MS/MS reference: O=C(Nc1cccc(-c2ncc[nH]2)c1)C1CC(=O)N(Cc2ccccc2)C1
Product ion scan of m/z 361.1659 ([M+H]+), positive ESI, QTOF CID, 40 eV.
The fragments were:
strong (>30%): 91.055 [C7H7+]
medium (5-30%): 160.087 [C9H10N3+] 214.098 [C12H12N3O+] 242.093 [C13H12N3O2+]
weak (<5%): 254.093 [C14H12N3O2+] 304.145 [C19H18N3O+] 361.167 [C21H21N4O2+]
Ion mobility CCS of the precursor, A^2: 182.8
